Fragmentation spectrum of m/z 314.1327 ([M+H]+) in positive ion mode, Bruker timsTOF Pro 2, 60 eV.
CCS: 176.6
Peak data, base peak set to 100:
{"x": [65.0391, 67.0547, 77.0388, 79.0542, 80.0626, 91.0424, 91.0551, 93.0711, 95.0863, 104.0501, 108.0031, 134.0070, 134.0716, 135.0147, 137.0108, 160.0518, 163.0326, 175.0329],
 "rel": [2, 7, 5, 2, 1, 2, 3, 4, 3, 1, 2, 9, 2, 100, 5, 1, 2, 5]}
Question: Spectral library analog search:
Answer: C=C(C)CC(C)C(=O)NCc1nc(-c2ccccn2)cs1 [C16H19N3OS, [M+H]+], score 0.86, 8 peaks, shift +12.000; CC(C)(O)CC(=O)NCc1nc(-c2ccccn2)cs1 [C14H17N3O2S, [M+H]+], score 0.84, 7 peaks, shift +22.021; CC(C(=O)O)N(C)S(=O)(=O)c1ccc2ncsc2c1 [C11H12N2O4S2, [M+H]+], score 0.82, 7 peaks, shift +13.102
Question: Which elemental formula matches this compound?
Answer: C17H19N3OS
Question: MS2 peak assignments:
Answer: 175.0329 C9H7N2S+, 93.0711 C7H9+, 91.0551 C7H7+, 77.0388 C6H5+, 67.0547 C5H7+
Question: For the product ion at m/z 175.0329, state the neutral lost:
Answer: C8H13NO
Question: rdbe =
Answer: 10
Question: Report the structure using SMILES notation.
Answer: O=C(NCc1nc(-c2ccccn2)cs1)C(C1CC1)C1CC1
